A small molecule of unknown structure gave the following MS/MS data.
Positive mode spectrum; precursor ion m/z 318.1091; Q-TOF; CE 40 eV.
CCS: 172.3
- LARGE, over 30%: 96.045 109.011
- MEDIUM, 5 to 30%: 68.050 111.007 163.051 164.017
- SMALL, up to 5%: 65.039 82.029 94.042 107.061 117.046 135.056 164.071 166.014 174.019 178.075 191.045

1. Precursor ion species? [M+H]+
2. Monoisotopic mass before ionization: 317.1012
3. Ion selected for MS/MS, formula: C15H16N3O5+
4. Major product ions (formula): 178.075 C9H10N2O2+, 163.051 C8H7N2O2+, 96.045 C5H6NO+, 68.050 C4H6N+
5. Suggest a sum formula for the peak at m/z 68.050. C4H6N+
6. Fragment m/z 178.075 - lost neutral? C6H6NO3
7. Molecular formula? C15H15N3O5
8. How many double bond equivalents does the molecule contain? 10
9. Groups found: methoxy, benzene ring
10. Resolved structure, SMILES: COc1ccc(-c2noc(=O)n2Cc2cc(C)no2)cc1OC
